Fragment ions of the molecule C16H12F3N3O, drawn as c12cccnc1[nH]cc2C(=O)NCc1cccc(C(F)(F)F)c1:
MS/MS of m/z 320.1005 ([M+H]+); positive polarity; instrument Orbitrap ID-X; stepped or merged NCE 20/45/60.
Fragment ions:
320.1005/100, 119.0602/60, 159.0416/24, 147.0553/21, 145.0396/10, 118.0524/4, 257.0888/3, 237.0827/2
